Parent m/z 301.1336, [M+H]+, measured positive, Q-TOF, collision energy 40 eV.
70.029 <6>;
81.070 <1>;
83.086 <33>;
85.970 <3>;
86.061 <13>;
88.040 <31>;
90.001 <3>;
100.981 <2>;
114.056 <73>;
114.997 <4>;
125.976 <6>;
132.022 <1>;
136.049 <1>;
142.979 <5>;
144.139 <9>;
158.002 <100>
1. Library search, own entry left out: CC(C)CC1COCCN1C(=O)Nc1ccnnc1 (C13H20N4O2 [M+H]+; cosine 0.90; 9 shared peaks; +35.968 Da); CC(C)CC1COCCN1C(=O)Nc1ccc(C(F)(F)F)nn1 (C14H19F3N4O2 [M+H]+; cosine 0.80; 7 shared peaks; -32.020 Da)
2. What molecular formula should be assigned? C12H20N4O3S
3. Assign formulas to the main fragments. 158.002 C4H4N3O2S+; 114.056 C5H8NO2+; 88.040 C3H6NO2+; 86.061 C4H8NO+; 83.086 C6H11+
4. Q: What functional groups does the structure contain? methoxy; urea; morpholine
5. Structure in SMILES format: N(C(=O)N1CCOCC1CC(C)C)c1nnc(OC)s1
